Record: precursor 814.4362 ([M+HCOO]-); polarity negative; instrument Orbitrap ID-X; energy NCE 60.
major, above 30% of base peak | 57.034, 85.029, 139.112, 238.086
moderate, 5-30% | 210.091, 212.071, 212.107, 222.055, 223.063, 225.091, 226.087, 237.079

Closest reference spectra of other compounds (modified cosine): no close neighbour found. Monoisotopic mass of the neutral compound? 769.4401. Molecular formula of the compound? C43H63NO11. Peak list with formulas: 139.112 C9H15O-, 85.029 C4H5O2-, 57.034 C3H5O-. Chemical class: Milbemycins. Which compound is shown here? selamectin. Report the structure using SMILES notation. COC1CC(OC2C(C)=CCC3CC(CC4(CCC(C)C(C5CCCCC5)O4)O3)OC(=O)C3C=C(C)C(=NO)C4OCC(=CC=CC2C)C34O)OC(C)C1O.
